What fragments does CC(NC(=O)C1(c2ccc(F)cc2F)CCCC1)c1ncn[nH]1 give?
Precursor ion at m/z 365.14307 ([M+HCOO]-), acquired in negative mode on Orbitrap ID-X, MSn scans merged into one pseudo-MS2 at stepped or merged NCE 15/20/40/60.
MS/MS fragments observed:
30-100%: 94.04094 [C4H4N3-] 204.08297 [C12H11FNO-] 299.13083 [C16H16FN4O-] 319.13761 [C16H17F2N4O-]
5-30%: 41.99832 [CNO-] 121.05211 [C5H5N4-] 149.02827 150.03610 [C8H5FNO-] 175.04399 177.07214 [C11H10FO-] 194.05367
0-5%: 129.02711 186.07241 [C12H9FN-] 190.06862 297.15299
